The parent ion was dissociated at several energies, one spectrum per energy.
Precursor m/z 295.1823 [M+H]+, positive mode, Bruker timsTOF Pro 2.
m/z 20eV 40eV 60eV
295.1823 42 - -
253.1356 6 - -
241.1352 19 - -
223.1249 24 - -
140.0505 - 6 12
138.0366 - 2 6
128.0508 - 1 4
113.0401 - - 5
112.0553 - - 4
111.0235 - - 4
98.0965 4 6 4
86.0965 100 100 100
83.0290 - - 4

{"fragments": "241.1352 C12H18FN2O2+; 223.1249 C12H16FN2O+; 140.0505 C7H7FNO+; 86.0965 C5H12N+", "formula": "C16H23FN2O2", "smiles": "N(C(=O)CN(C)C(C)C)c1ccc(F)cc1OCC1CC1"}
